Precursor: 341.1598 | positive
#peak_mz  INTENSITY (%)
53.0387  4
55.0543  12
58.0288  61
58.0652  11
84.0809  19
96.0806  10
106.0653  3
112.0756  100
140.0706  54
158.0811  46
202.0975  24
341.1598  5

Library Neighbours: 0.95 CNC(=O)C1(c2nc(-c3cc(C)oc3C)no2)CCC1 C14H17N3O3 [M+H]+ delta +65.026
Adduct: [M+H]+
Formula: C18H20N4O3
Fragments: 202.0975 C11H12N3O+; 112.0756 C6H10NO+; 58.0288 C2H4NO+
Smiles: O=C(NC)C1(c2nc(-c3ccc(N4CCCC4=O)cc3)no2)CCC1
Instrument: Orbitrap ID-X
Collision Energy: merged NCE 15/20/30/60
